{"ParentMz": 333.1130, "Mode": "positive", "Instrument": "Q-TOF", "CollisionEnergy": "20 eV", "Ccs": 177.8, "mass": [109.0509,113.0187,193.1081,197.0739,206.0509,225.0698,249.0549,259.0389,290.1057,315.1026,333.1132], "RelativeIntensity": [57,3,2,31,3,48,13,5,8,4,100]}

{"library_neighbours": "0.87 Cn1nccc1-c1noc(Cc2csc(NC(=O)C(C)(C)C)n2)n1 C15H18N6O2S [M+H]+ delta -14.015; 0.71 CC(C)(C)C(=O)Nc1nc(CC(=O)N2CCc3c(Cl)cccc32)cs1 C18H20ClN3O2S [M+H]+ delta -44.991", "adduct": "[M+H]+", "formula": "C14H16N6O2S", "smiles": "C(C)(C)(C)C(=O)Nc1nc(Cc2nc(-c3c[nH]cn3)no2)cs1"}
